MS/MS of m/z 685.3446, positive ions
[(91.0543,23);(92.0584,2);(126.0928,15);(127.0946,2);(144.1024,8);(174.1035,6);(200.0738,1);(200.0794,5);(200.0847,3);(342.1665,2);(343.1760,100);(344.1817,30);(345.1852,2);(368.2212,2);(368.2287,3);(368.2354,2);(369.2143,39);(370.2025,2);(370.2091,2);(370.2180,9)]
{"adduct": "[2M+H]+", "formula": "C18H22N4O3", "rdbe": "10", "smiles": "O=C(Nc1cnn(Cc2ccccc2)c1)NC1CCC(C(=O)O)CC1", "name": "4-{[(1-benzyl-1H-pyrazol-4-yl)carbamoyl]amino}cyclohexane-1-carboxylic acid", "instrument": "Bruker timsTOF Pro 2", "collision_energy": "20/40/60 eV combined", "ccs": "267.6"}
